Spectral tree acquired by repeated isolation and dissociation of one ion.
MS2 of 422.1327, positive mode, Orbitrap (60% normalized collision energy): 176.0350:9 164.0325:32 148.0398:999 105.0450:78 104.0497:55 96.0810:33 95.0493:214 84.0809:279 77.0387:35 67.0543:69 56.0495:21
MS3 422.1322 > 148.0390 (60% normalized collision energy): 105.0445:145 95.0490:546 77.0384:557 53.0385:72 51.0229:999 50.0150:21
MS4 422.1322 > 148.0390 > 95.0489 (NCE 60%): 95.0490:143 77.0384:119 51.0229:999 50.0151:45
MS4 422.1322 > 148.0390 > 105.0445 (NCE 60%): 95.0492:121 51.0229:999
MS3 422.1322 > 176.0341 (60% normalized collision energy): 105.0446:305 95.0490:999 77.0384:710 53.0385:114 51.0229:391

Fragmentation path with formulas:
C20H19F3N3O4+ -(C12H13F3N2O2)-> C8H6NO2+
C20H19F3N3O4+ -(C11H13F3N2O)-> C9H6NO3+
Adduct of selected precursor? [M+H]+. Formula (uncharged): C20H18F3N3O4. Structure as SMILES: O=C(Cn1c(=O)oc2ccccc21)N1CCC(COc2cccc(C(F)(F)F)n2)C1.
